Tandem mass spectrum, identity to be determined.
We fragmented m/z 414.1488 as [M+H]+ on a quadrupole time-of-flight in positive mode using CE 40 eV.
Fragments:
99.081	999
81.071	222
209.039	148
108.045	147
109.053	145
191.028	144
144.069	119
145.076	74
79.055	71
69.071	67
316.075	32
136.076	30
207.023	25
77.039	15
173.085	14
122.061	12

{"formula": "C21H23N3O4S", "smiles": "O=S(=O)(Nc1ccc(OCC2CCOCC2)cc1)c1cnn(-c2ccccc2)c1"}
